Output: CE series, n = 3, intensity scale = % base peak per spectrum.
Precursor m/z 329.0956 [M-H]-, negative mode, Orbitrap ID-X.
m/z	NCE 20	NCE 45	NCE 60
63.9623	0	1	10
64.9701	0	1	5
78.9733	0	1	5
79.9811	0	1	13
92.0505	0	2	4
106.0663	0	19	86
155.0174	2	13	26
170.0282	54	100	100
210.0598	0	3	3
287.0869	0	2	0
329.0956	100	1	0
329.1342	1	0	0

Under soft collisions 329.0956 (C17H17N2O3S-) leads; under hard collisions 170.0282 (C7H8NO2S-) leads.
{"formula": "C17H18N2O3S", "smiles": "Cc1ccc(S(=O)(=O)NC2CC(=O)N(c3ccccc3)C2)cc1"}
